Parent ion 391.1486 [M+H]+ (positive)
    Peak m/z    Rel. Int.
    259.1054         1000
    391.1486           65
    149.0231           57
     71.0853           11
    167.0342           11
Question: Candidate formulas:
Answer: C18H25F3N2S2 (+0.5 ppm), C23H19F5 (+1.6 ppm), C20H21ClF2N4 (-2.5 ppm), C14H26Cl2F2N4O2 (+3.2 ppm), C15H18N8O5 (+3.4 ppm); 69 CHNOPSFCl formulas within 5 ppm
Question: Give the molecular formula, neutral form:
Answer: C15H18N8O5
Question: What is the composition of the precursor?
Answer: C15H19N8O5+
Question: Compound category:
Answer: Purine nucleosides
Question: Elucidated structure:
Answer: CNC(=O)c1cnn(-c2nc(N)c3ncn(C4OC(CO)C(O)C4O)c3n2)c1
Question: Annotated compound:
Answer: Regadenoson
Question: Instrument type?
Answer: Orbitrap ID-X
Question: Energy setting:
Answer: NCE 20
